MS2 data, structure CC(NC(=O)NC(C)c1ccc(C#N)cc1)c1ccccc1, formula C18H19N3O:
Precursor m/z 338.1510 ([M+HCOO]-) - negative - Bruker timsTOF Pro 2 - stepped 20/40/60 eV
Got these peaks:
strong (above 30% of base peak): 102.0357 [C7H4N-]; 292.1460 [C18H18N3O-] | medium (5-30%): 146.0612 [C9H8NO-]; 171.0574 [C10H7N2O-] | weak (below 5%): 118.0657 [C8H8N-]; 156.0334 [C9H4N2O-]
Collision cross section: 187.6
